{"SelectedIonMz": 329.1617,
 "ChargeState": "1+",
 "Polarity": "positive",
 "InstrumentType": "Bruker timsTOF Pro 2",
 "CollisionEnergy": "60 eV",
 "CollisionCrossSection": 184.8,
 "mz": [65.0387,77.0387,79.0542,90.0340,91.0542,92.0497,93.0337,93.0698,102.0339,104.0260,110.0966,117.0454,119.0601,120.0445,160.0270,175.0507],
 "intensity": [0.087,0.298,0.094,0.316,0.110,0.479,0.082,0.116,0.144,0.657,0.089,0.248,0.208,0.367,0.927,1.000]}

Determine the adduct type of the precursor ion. [M+H]+
Which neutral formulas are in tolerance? C14H21FN4O4 (-0.8 ppm), C17H20N4O3 (+2.7 ppm), C9H24N6O5S (+4.7 ppm), C17H20F4N2 (-5.6 ppm), C14H24N4O3S (-7.6 ppm); 43 CHNOPSFCl formulas within 10 ppm
Which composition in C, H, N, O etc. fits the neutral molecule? C17H20N4O3
Record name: N-[(2S,3R)-2-cyclopropyl-6-oxopiperidin-3-yl]-7-methoxy-1H-indazole-3-carboxamide
Connectivity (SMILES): N(C(=O)c1n[nH]c2c(OC)cccc12)C1CCC(=O)NC1C1CC1
